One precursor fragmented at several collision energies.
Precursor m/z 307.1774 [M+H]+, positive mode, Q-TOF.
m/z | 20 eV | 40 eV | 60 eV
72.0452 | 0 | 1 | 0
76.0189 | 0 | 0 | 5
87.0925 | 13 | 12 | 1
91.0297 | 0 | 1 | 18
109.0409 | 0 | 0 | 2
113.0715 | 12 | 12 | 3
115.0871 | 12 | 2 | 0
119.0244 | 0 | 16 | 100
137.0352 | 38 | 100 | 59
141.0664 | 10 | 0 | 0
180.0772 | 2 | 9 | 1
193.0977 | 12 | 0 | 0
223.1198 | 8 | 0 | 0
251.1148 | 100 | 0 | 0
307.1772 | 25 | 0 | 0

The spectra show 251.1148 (C11H15N4O3+) as the strongest signal at low energy, with 119.0244 (C6H3N2O+) taking its place at high energy.
1. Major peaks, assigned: 251.1148 C11H15N4O3+, 193.0977 C10H13N2O2+, 137.0352 C6H5N2O2+, 119.0244 C6H3N2O+, 115.0871 C5H11N2O+, 113.0715 C5H9N2O+, 91.0297 C5H3N2+, 87.0925 C4H11N2+
2. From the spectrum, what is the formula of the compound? C15H22N4O3
3. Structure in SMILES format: CC(C)COc1ccc(NC(=O)N2CCNC(=O)C2C)cn1
